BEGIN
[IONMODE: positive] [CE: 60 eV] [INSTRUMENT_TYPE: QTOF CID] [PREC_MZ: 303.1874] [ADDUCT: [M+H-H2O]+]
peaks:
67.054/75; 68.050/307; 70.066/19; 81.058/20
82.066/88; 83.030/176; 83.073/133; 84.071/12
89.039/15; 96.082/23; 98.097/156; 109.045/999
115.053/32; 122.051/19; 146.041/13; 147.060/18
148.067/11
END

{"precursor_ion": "C18H24FN2O+", "fragments": "109.045 C7H6F+; 98.097 C6H12N+; 68.050 C4H6N+", "diagnostic_ions": "109.045 = fluorobenzyl", "formula": "C18H25FN2O2", "name": "3-(2-cyclopropyl-2-hydroxyethyl)-1-{[1-(4-fluorophenyl)cyclobutyl]methyl}-3-methylurea", "smiles": "CN(CC(O)C1CC1)C(=O)NCC1(c2ccc(F)cc2)CCC1"}
